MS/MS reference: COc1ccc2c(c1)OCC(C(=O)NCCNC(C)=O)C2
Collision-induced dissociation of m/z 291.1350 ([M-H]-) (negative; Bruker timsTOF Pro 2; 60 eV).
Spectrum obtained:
INTENSE (over 30%): 133.030 | MODERATE (5 to 30%): 77.039; 105.034; 119.050; 146.037; 147.045; 173.046 | FAINT (up to 5%): 175.039; 190.049
Ion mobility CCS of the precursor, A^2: 167.9
